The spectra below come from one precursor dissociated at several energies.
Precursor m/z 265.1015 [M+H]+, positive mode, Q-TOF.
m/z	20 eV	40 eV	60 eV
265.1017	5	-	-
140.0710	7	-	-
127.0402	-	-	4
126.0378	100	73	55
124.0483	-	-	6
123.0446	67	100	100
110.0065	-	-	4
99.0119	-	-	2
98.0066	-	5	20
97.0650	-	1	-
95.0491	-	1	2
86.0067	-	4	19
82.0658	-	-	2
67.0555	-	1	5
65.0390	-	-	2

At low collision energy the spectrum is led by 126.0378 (C6H8NS+); at high energy, 123.0446 (C7H7O2+) takes over.
Fragments	126.0378 C6H8NS+; 123.0446 C7H7O2+; 86.0067 C3H4NS+
Formula	C13H16N2O2S
Smiles	C(=O)(NC(C)(C)c1nccs1)c1c(C)coc1C
